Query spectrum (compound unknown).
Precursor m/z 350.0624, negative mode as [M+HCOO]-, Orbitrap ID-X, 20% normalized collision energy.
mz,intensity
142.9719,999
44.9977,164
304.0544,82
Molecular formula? C16H16ClNOS. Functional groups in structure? amide, thioether, benzene ring, aryl chloride. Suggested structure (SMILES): Cc1ccc(NC(=O)CCSc2ccc(Cl)cc2)cc1.
